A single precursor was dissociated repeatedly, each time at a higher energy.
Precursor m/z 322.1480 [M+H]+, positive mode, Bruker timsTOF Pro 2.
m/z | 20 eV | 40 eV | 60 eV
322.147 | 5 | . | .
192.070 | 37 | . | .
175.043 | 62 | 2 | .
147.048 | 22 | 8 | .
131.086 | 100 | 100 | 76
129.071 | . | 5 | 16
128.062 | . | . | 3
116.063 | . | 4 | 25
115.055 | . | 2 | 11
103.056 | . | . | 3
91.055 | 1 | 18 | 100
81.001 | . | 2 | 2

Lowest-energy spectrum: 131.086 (C10H11+) on top. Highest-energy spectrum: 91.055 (C7H7+) on top.
Neutral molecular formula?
C17H23NO3S
Proposed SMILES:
CC1CC(NC(=O)CC2(CS(C)(=O)=O)CC2)c2ccccc21
